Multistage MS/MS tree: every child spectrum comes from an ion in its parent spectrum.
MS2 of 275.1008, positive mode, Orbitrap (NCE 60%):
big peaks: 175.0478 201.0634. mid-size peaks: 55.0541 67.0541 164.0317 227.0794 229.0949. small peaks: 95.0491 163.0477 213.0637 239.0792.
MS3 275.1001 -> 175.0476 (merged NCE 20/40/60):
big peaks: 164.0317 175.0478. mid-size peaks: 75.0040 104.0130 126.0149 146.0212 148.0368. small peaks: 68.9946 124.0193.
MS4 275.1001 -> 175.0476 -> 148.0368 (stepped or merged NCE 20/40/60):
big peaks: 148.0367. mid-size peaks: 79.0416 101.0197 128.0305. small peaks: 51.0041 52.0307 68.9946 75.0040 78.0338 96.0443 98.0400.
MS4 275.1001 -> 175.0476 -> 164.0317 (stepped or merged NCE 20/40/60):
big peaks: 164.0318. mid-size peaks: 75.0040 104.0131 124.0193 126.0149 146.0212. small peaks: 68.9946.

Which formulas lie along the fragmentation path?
C12H14F3N2O2+ -(C5H8O2)-> C7H6F3N2+ -(CHN)-> C6H5F3N+
{"adduct": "[M+H]+", "formula": "C12H13F3N2O2", "smiles": "FC(F)(F)c1ccc(N2CCC(C(=O)O)CC2)nc1"}
